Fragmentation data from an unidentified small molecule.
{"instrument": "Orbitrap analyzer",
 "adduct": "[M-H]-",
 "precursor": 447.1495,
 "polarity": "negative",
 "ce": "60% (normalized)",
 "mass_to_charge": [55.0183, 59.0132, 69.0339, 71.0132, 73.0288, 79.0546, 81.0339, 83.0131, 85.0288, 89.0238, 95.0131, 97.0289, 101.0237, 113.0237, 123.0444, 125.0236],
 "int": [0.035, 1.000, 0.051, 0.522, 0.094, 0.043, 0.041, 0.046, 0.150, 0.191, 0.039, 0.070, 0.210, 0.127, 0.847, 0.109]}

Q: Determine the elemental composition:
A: C19H28O12
Q: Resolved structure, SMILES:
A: O(CC1OC(Oc2cc(C)cc(O)c2)C(O)C(O)C1O)C1OC(CO)C(O)C(O)C1O
Q: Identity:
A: Orcinol gentiobioside
